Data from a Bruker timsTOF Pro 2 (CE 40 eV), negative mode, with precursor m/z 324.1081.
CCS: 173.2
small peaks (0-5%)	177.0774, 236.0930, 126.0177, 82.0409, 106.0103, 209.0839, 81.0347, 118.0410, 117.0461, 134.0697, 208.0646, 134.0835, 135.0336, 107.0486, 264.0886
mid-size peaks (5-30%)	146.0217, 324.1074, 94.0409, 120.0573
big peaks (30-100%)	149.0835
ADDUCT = [M-H]-
FORMULA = C14H14F3N5O
SMILES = O=C(c1ncccc1C(F)(F)F)N1CCCC(c2nnc[nH]2)C1
